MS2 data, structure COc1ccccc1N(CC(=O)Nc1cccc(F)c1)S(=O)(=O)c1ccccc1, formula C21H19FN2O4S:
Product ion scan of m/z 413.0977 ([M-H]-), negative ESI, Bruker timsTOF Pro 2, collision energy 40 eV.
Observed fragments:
strong (>30%): 141.002 [C6H5O2S-] 183.069 201.060 247.031 262.054 [C13H12NO3S-]
medium (5-30%): 182.061 216.083 250.035
weak (<5%): 200.051
Collision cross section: 191.4
